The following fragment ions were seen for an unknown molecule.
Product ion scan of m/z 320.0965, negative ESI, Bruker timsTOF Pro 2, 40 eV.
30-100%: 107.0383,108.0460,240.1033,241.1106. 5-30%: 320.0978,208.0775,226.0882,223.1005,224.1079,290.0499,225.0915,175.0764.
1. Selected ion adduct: [M-H]-
2. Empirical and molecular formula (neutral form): C16H19NO4S
3. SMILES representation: COc1ccc(C(C)C)cc1S(=O)(=O)Nc1cccc(O)c1
